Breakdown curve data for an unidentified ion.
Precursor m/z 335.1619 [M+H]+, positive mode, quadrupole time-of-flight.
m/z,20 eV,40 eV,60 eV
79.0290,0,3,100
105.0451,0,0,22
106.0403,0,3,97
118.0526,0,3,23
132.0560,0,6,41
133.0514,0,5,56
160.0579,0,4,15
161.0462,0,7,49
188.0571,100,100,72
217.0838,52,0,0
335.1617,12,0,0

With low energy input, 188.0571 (C8H6N5O+) is the prominent product ion; with high energy input, 79.0290 (C4H3N2+) is.
Q: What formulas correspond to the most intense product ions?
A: 217.0838 C9H9N6O+, 188.0571 C8H6N5O+, 118.0526 C7H6N2+, 79.0290 C4H3N2+
Q: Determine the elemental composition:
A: C18H18N6O
Q: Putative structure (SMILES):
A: CC1CN(C(=O)Nc2cnn(-c3ncccn3)c2)C1c1ccccc1
Q: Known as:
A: 3-methyl-2-phenyl-N-[1-(pyrimidin-2-yl)-1H-pyrazol-4-yl]azetidine-1-carboxamide
